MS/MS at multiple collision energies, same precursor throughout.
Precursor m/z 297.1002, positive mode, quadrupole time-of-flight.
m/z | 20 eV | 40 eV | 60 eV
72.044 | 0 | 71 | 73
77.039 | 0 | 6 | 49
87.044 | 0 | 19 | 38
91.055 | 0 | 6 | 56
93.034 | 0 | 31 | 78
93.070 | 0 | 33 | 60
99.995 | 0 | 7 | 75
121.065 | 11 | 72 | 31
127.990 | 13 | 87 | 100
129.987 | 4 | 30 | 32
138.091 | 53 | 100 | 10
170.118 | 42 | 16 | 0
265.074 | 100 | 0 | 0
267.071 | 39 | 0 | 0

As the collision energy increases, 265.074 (C13H14ClN2O2+) gives way to 127.990 (C5H3ClNO+) as the dominant ion.
adduct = [M+H]+
formula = C14H17ClN2O3
smiles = C12CCC(C1)C(C(=O)OC)C2NC(=O)c1cc(Cl)c[nH]1
name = methyl 3-(4-chloro-1H-pyrrole-2-amido)bicyclo[2.2.1]heptane-2-carboxylate
